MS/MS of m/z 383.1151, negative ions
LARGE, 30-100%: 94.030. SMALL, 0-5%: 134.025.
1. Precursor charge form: [M-H]-
2. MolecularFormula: C22H16N4O3
3. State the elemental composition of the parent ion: C22H15N4O3-
4. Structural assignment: O=C(Nc1ccc(Oc2ncccn2)cc1)c1cccc(Oc2ccncc2)c1
5. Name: 3-(pyridin-4-yloxy)-N-[4-(pyrimidin-2-yloxy)phenyl]benzamide
6. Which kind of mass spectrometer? Bruker timsTOF Pro 2
7. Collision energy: 60 eV
8. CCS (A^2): 206.4
